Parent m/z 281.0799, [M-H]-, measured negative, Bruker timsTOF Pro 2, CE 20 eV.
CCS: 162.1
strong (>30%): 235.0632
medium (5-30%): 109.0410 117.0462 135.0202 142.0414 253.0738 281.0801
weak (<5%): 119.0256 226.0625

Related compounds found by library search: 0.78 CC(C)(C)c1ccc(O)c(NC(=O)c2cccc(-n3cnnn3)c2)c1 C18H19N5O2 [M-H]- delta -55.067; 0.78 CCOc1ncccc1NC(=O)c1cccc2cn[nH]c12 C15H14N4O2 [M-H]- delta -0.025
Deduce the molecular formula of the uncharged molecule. C13H10N6O2
Which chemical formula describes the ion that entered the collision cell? C13H9N6O2-
Anyone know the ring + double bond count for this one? 12
Annotated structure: O=C(Nc1cnccc1O)c1cccc(-n2cnnn2)c1
